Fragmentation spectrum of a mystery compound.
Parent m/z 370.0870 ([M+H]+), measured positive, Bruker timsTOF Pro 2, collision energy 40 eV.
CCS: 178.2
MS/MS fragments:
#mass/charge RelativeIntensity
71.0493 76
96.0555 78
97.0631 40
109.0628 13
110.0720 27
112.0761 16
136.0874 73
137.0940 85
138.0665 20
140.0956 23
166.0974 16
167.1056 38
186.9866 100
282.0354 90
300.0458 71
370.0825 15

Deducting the [M+H]+ adduct from the precursor gives 370.0870 - 1.0073 = 369.0797 Da.
Elemental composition C15H16FN3O5S (+0.7 ppm, RDBE 9), picked from 134 formulas within 10 ppm.
Fragment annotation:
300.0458 C11H11FN3O4S+, loss of C4H6O
282.0354 C11H9FN3O3S+, loss of C4H8O2
186.9866 C7H4FO3S+, loss of C8H13N3O2
166.0974 C8H12N3O+, loss of C7H5FO4S
140.0956 C7H12N2O+, loss of C8H5FNO4S
138.0665 C6H8N3O+, loss of C9H9FO4S
136.0874 C7H10N3+, loss of C8H7FO5S
96.0555 C4H6N3+, loss of C11H11FO5S
71.0493 C4H7O+, loss of C11H10FN3O4S
Parts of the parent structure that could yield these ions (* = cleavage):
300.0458 *n1ncc(NS(=O)(=O)c2cc(F)cc(C(=O)O)c2)c1C
282.0354 *C(=O)c1cc(F)cc(S(=O)(=O)Nc2cnn(*)c2C)c1
186.9866 *C(=O)c1cc(F)cc(S(*)(=O)=O)c1
166.0974 *Nc1cnn(C2CCOC2)c1C
With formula C15H16FN3O5S, the structure that explains the spectrum is Cc1c(NS(=O)(=O)c2cc(F)cc(C(=O)O)c2)cnn1C1CCOC1.
